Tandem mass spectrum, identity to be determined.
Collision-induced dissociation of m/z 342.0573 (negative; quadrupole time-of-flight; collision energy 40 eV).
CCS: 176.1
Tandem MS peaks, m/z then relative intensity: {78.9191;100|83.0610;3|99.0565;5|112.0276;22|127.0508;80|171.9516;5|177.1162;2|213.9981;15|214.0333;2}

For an [M-H]- ion, the uncharged species has mass 342.0573 + 1.0073 = 343.0646 Da.
Allowing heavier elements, C12H18BrN5O2 fits at +0.6 ppm (RDBE 6).
Fragment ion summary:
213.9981 C7H9BrN3-, loss of C5H8N2O2
171.9516 C4H3BrN3-, loss of C8H14N2O2
127.0508 C5H7N2O2-, loss of C7H10BrN3
99.0565 C4H7N2O-, loss of C8H10BrN3O
78.9191 Br-, loss of C12H17N5O2; bromide
Annotated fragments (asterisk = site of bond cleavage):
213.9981 *c1nc(NC(C)C)ncc1Br
171.9516 *Nc1ncc(Br)c(*)n1
127.0508 *C(=O)NC(C)C(=O)NC
99.0565 *NC(C)C(=O)NC
This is (2S)-2-({5-bromo-2-[(propan-2-yl)amino]pyrimidin-4-yl}formamido)-N-methylpropanamide (C12H18BrN5O2): CNC(=O)C(C)NC(=O)c1nc(NC(C)C)ncc1Br
